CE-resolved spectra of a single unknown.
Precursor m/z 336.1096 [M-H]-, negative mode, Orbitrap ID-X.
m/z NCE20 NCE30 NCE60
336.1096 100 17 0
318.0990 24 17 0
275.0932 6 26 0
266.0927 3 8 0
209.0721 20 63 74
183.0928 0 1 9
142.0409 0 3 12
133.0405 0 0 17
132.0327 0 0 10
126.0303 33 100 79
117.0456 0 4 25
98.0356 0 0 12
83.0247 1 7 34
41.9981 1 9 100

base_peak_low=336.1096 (C17H14N5O3-); base_peak_high=41.9981 (CNO-)
Fragments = 318.0990 C17H12N5O2-; 275.0932 C16H11N4O-; 209.0721 C13H9N2O-; 133.0405 C7H5N2O-; 126.0303 C4H4N3O2-; 117.0456 C7H5N2-; 98.0356 C3H4N3O-; 83.0247 C3H3N2O-
Formula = C17H15N5O3
Smiles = Nc1c(C(=O)Nc2ccccc2Nc2ccccc2)[nH]c(=O)[nH]c1=O
Name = 5-amino-2,6-dioxo-N-[2-(phenylamino)phenyl]-1,2,3,6-tetrahydropyrimidine-4-carboxamide
